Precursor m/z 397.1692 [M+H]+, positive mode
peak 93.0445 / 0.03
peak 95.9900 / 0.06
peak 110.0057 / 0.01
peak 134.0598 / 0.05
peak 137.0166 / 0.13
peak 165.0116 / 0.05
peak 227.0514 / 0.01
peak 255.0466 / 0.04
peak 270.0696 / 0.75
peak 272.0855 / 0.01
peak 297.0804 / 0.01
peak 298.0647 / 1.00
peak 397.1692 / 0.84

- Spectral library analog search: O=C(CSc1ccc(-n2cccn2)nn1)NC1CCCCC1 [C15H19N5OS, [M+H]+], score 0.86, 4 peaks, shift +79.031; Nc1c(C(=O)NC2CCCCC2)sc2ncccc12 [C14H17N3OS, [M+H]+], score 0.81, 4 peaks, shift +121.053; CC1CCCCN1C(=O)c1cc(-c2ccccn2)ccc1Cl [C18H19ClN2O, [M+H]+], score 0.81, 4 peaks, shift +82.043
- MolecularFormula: C21H24N4O2S
- What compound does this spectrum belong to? 5-amino-N-cyclohexyl-2-(4-methoxyphenyl)-4-methylthieno[2,3-d]pyrimidine-6-carboxamide
- Top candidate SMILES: COc1ccc(-c2nc(C)c3c(N)c(C(=O)NC4CCCCC4)sc3n2)cc1
- Instrument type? Orbitrap ID-X
- Which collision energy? merged NCE 20/45/60
